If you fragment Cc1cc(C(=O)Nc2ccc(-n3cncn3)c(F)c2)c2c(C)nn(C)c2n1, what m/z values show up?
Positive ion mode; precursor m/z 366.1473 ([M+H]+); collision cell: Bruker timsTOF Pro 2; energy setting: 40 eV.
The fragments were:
>30% at m/z 366.148 339.137 188.082 160.087.
<5% at m/z 180.057 178.098 178.064 177.058 150.046 146.072 133.076 92.050.
Ion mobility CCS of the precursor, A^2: 196.2
